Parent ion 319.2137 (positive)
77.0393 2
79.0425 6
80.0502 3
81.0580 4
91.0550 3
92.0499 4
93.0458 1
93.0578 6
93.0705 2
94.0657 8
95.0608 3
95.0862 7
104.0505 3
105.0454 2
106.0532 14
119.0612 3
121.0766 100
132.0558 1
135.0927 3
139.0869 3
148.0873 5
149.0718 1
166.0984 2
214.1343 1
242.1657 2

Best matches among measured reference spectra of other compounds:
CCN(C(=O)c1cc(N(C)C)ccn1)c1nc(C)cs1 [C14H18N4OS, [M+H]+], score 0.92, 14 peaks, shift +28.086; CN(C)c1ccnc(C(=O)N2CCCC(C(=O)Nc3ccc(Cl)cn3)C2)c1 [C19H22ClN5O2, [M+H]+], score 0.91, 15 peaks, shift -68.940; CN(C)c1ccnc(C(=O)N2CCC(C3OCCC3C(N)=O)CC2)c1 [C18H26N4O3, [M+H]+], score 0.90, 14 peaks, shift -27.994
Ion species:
[M+H]+
Which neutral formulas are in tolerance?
C10H26N10S (+0.5 ppm), C17H26N4O2 (+2.7 ppm), C17H34OS2 (+4.1 ppm), C10H23FN10O (+7.5 ppm), C12H24F2N8 (-8.7 ppm); 14 CHNOPSFCl formulas within 10 ppm
Molecular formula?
C17H26N4O2
Fragment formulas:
121.0766 C7H9N2+; 106.0532 C6H6N2+; 95.0862 C7H11+; 94.0657 C6H8N+; 93.0578 C6H7N+
Deduced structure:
c1c(N(C)C)ccnc1C(=O)NC(CC(N)=O)C1CCCCC1
Instrument:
Bruker timsTOF Pro 2
Collision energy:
60 eV
Collision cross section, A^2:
180.7
